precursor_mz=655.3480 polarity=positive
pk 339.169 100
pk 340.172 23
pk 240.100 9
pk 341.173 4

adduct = [2M+Na]+
formula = C18H24N2O3
rdbe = 8
smiles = Cc1ccc2c(c1)OCCN2C(=O)CC(C)N1CCCCC1=O
instrument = Bruker timsTOF Pro 2
collision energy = 60 eV
ccs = 258.1
